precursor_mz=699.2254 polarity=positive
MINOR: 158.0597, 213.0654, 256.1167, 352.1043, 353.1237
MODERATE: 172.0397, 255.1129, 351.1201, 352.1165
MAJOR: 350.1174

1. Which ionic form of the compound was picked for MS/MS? [2M+H]+
2. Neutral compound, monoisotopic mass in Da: 349.1096
3. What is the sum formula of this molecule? C16H19N3O4S
4. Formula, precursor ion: C32H39N6O8S2+
5. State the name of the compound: N-[1-(2-hydroxyquinoline-4-carbonyl)piperidin-4-yl]methanesulfonamide
6. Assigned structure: CS(=O)(=O)NC1CCN(C(=O)c2cc(O)nc3ccccc23)CC1
7. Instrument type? Bruker timsTOF Pro 2
8. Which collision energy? stepped 20/40/60 eV
9. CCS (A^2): 251.8
